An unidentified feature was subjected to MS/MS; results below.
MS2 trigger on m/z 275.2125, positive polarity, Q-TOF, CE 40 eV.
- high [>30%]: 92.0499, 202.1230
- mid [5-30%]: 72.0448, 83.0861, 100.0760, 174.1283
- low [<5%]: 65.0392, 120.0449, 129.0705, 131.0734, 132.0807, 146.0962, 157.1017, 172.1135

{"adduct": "[M+H]+", "formula": "C17H26N2O", "smiles": "CCN(CC)C(=O)c1cccc(NC2CCCCC2)c1"}
